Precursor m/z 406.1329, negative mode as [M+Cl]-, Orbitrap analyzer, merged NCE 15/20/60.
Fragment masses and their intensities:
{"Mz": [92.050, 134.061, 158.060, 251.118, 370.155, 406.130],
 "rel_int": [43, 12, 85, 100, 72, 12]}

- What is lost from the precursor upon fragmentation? ClH (hydrogen chloride) to 370.155
- Suggest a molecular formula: C23H21N3O2
- Write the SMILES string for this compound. CC1(CC(=O)Nc2ccccc2)Nc2ccccc2C(=O)N1c1ccccc1
